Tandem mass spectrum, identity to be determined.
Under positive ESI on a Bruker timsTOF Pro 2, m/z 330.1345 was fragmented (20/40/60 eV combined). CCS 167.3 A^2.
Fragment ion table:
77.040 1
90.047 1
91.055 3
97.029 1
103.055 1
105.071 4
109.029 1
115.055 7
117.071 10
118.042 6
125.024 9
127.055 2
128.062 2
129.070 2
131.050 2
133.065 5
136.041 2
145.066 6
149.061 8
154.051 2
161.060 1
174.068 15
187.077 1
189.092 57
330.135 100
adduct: [M+H]+
formula: C18H19NO5
smiles: O=C(O)c1occc1CN1CCCC1c1cccc2c1OCCO2
